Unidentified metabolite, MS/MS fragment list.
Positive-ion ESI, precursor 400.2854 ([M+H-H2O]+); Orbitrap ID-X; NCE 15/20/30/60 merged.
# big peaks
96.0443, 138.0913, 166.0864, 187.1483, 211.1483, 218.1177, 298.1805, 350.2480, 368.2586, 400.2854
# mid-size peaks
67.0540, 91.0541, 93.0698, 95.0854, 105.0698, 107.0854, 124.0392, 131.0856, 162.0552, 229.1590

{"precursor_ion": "C25H38NO3+", "fragments": "368.2586 C24H34NO2+; 350.2480 C24H32NO+; 96.0443 C5H6NO+", "neutral_losses": "CH4O (methanol) to 368.2586", "formula": "C25H39NO4", "groups": "lactam, ketone, alcohol, methoxy", "smiles": "COC1CC(=O)C23C(=O)NC(CC(C)C)C2C(C)C(C)=CC3C=C(C)CCCC1O"}
